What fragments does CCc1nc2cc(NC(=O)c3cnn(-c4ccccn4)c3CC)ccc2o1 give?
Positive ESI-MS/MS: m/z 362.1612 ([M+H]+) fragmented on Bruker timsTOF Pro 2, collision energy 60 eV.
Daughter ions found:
78.0338 100 C5H4N+
105.0448 11 C6H5N2+
117.0584 17 C8H7N+
131.0609 18 C8H7N2+
143.0715 15
144.0754 12
145.0766 63 C9H9N2+
155.0605 20 C10H7N2+
157.0641 18
161.0713 11 C9H9N2O+
172.0876 26 C10H10N3+
200.0823 27 C11H10N3O+
